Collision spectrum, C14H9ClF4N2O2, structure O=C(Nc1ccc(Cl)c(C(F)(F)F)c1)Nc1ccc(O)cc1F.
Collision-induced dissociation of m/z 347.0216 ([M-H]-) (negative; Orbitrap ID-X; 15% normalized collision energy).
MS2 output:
High (>30%): m/z 152.0144; 327.0143
Mid (5-30%): m/z 193.9980; 347.0208
